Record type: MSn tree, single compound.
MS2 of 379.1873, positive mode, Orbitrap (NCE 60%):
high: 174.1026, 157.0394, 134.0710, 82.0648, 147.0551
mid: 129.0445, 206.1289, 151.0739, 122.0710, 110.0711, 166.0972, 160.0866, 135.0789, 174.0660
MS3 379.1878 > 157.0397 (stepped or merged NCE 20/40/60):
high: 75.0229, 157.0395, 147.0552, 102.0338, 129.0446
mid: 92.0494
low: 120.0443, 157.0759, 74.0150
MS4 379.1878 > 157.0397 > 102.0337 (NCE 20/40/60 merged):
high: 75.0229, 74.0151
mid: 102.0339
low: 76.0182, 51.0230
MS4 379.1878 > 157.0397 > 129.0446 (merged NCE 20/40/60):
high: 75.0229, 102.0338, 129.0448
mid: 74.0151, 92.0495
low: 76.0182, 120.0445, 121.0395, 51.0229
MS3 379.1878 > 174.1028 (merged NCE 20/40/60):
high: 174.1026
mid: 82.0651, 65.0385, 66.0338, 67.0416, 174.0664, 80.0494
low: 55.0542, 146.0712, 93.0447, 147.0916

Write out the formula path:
C20H23N6O2+ -(C11H18N4O)-> C9H5N2O+ -(C2HNO)-> C7H4N+
C20H23N6O2+ -(C11H18N4O)-> C9H5N2O+ -(CO)-> C8H5N2+
C20H23N6O2+ -(C10H11N3O2)-> C10H12N3+
Question: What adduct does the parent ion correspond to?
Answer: [M+H]+
Question: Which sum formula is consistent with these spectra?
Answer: C20H22N6O2
Question: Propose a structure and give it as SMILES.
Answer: COC1CC(CNC(=O)c2cnc3cnccc3c2)N(c2cc(C)ncn2)C1
Question: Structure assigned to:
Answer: N-{[(2S,4S)-4-methoxy-1-(6-methylpyrimidin-4-yl)pyrrolidin-2-yl]methyl}-1,7-naphthyridine-3-carboxamide
